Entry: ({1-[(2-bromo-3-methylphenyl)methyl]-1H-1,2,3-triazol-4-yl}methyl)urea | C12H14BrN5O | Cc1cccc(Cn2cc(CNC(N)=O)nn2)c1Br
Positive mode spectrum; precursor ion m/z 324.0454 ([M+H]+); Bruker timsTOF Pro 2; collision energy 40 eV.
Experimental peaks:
**+++ (above 30% of base peak)** 157.089	182.981
**++ (5-30%)** 103.055	104.063	142.066	156.082	195.977
**+ (below 5%)** 78.048	129.070	130.078	168.966
Ion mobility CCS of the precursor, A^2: 164.3
